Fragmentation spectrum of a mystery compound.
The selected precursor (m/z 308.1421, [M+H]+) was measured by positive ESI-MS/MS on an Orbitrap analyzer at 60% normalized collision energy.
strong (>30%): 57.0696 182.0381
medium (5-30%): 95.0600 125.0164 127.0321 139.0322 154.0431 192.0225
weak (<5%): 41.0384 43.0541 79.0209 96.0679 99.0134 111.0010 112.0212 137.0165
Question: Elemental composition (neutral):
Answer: C15H21N3O2S
Question: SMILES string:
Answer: C(C)CC(CCC)C(=O)Nc1c(C)nc2sccn2c1=O
